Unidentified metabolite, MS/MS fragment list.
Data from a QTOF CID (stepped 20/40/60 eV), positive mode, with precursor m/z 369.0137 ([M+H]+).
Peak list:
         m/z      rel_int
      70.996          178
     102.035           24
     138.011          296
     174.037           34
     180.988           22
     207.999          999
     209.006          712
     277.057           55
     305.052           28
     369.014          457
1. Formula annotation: C15H13ClN2O3S2
2. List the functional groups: benzene ring; thiazole; aryl chloride
3. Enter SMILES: s1cc(CS(=O)(=O)Cc2cc(C)no2)nc1-c1ccccc1Cl
4. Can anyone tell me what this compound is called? 5-({[2-(2-chlorophenyl)-1,3-thiazol-4-yl]methanesulfonyl}methyl)-3-methyl-1,2-oxazole
